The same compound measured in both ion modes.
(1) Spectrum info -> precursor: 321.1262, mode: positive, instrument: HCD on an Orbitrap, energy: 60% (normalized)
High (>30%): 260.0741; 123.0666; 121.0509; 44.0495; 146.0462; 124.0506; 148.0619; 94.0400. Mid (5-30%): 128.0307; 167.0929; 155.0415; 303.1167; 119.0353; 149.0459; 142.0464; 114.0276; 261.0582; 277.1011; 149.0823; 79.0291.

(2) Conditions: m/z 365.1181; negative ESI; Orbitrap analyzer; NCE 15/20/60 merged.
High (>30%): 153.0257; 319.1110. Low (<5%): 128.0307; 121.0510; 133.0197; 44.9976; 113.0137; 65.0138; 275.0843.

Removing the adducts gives 320.1189 from 321.1262 as [M+H]+, 320.1199 from 365.1181 as [M+HCOO]-.
FORMULA: C14H14F2N6O
FRAGMENTS: from the [M+H]+ precursor, 260.0741 C12H8F2N5+, 148.0619 C6H6N5+, 146.0462 C6H4N5+, 128.0307 C6H4F2N+, 44.0495 C2H6N+
SMILES: Cn1ncc2c(NCCO)nc(Nc3ccc(F)c(F)c3)nc21
